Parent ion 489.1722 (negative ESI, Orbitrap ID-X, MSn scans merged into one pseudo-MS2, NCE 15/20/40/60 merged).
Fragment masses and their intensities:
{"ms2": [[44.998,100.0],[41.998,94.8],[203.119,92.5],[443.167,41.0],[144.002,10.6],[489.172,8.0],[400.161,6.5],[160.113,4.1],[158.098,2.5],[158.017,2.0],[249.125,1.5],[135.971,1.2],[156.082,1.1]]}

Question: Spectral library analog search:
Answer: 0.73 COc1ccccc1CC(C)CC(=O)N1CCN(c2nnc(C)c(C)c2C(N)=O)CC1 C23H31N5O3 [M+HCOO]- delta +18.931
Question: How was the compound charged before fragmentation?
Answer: [M+HCOO]-
Question: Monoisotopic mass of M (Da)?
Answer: 444.1728
Question: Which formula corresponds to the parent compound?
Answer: C23H26ClFN4O2
Question: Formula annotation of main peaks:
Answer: 443.167 C23H25ClFN4O2-; 400.161 C22H24ClFN3O-; 203.119 C12H15N2O-; 160.113 C11H14N-; 144.002 C6H4ClFN-; 41.998 CNO-
Question: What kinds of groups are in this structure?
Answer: amide, aniline nitrogen, urea, benzene ring, piperidine, pyrrolidine, aryl fluoride
Question: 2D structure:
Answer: c1cc(N2CCC(NC(=O)N3CCC(C(N)=O)(c4ccccc4)CC3)C2)cc(F)c1Cl
